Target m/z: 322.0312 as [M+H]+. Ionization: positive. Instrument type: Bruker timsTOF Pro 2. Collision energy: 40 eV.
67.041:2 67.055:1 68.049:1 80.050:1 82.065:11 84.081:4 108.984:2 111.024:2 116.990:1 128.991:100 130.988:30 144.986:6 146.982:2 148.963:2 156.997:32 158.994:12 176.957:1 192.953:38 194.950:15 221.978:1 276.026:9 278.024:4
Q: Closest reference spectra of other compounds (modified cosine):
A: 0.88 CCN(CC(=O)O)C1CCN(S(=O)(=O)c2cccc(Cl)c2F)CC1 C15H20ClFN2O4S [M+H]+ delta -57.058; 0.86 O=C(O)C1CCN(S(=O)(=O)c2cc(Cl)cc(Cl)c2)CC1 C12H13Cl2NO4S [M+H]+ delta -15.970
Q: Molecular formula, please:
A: C12H13ClFNO4S
Q: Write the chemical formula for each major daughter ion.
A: 192.953 C6H3ClFO2S+, 128.991 C6H3ClF+, 82.065 C5H8N+
Q: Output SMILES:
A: CC1CCC(C(=O)O)N1S(=O)(=O)c1cc(F)ccc1Cl
